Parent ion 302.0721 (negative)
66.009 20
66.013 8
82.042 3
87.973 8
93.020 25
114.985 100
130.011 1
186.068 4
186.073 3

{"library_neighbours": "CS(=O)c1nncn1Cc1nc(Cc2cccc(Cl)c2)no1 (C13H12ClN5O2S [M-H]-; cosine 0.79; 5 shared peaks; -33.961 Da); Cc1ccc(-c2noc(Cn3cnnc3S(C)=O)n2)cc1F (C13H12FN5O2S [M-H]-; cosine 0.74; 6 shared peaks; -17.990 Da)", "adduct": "[M-H]-", "neutral_mass": "303.0790", "formula": "C13H13N5O2S", "fragments": "66.009 C2N3-", "groups": "benzene ring", "smiles": "Cc1cccc(-c2noc(Cn3cnnc3S(C)=O)n2)c1", "instrument": "Bruker timsTOF Pro 2", "collision_energy": "60 eV", "ccs": "174.4"}
